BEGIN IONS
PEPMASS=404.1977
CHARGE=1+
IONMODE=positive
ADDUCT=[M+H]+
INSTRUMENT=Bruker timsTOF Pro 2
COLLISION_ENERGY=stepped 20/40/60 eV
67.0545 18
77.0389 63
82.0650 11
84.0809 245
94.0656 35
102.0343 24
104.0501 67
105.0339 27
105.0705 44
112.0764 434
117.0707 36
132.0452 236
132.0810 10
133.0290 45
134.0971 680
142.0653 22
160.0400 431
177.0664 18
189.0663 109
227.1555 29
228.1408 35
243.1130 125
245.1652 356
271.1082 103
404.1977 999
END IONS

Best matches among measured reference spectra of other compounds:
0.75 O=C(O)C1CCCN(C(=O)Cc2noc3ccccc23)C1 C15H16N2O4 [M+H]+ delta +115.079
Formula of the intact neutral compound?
C24H25N3O3
Annotate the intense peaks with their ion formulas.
245.1652 C15H21N2O+, 160.0400 C9H6NO2+, 134.0971 C9H12N+, 112.0764 C6H10NO+, 84.0809 C5H10N+
Propose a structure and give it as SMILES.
c12ccccc1CN(C(=O)C1CCN(C(=O)Cc3noc4ccccc34)CC1)CC2
